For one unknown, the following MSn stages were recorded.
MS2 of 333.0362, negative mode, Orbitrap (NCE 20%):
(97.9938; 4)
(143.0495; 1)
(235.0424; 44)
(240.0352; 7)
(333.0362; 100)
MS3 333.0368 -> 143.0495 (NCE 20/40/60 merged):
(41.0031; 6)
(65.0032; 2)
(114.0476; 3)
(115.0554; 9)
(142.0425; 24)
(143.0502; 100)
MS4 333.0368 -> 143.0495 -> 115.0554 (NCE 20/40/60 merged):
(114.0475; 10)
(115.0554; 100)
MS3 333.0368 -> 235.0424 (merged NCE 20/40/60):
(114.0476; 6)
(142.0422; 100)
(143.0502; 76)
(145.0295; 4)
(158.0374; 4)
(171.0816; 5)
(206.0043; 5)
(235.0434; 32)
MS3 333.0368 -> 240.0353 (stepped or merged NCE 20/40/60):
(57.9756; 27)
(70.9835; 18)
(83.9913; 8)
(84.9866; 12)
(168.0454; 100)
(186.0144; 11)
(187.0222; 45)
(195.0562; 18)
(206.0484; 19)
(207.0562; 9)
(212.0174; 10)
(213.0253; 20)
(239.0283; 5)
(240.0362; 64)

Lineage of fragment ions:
C15H13N2O3S2- -(C3H2N2S)-> C12H11O3S-
{"adduct": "[M-H]-", "formula": "C15H14N2O3S2", "smiles": "CCOc1ccc(S(=O)(=O)Nc2nccs2)c2ccccc12"}
